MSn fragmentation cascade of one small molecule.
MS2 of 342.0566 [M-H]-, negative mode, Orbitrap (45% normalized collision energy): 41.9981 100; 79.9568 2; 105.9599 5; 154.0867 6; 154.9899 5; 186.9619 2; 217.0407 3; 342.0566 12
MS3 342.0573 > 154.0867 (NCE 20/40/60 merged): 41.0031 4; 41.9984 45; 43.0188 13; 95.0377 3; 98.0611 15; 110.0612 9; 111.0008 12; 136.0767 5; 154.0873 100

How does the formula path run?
C15H17ClNO4S- -(C7H5ClO2S)-> C8H12NO2-
- Empirical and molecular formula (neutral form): C15H18ClNO4S
- Which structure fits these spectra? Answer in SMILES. CC1(C(=O)NS(=O)(=O)Cc2cccc(Cl)c2)CC2CCC1O2
